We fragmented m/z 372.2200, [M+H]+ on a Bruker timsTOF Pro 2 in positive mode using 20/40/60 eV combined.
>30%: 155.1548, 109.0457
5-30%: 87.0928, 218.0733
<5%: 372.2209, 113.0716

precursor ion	C20H27FN5O+
diagnostic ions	109.0457 = fluorobenzyl
formula	C20H26FN5O
rdbe	10
groups	tertiary amine; urea; benzene ring; piperazine; pyrazole; aryl fluoride
smiles	O=C(Nc1ccnn1Cc1ccccc1F)N1CCN(C2CCCC2)CC1
